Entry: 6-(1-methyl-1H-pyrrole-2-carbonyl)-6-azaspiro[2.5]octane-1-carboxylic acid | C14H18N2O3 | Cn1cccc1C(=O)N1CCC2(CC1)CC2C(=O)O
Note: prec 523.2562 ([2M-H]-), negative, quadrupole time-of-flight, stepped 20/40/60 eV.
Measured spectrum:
Peak m/z  Relative
80.0503  3
136.0762  3
217.1355  9
261.1250  100
Collision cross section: 227.5
